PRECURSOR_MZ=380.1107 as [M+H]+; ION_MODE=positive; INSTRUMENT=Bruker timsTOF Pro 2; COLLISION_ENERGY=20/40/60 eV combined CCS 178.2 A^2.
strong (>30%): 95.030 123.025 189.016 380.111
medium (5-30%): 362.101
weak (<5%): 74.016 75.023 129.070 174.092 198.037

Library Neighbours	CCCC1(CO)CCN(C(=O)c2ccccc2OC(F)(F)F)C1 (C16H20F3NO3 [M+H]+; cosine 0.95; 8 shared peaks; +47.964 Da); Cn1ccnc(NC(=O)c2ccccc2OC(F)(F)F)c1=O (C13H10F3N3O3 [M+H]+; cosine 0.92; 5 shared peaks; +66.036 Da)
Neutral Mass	379.1031
Formula	C19H16F3NO4
Fragments	362.101 C19H15F3NO3+; 189.016 C8H4F3O2+; 75.023 C6H3+
Smiles	O=C(O)C1CN(C(=O)c2ccccc2OC(F)(F)F)CC1c1ccccc1
Name	rac-(3R,4R)-4-phenyl-1-[2-(trifluoromethoxy)benzoyl]pyrrolidine-3-carboxylic acid
